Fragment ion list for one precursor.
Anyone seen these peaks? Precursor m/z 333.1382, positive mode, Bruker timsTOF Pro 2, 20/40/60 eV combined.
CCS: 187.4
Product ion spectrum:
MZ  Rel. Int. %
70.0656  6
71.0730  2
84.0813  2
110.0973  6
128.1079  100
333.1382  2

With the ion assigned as [M+H]+, the free molecule has mass 333.1382 - 1.0073 = 332.1309.
formula_candidates=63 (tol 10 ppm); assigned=C16H20N4O2S; error=+0.7 ppm; rdbe=9
Peak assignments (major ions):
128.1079 C7H14NO+, loss of C9H7N3OS
110.0973 C7H12N+, loss of C9H9N3O2S
70.0656 C4H8N+, loss of C12H13N3O2S
The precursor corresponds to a C16H20N4O2S species with structure CC1CN(Cc2nnc(C(=O)Nc3ccccc3)s2)CC(C)O1.
